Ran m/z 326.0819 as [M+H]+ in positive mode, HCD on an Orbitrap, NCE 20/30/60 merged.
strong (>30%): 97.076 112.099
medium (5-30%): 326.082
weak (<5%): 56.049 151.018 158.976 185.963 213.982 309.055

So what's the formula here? C15H17Cl2N3O
Annotated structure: COc1c(C(C#N)N2N=C(C)CC2(C)C)ccc(Cl)c1Cl
